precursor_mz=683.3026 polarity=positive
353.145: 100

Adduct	[2M+Na]+
Formula	C16H21F3N2O2
Instrument	Bruker timsTOF Pro 2
Collision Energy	40 eV
Ccs	243.3
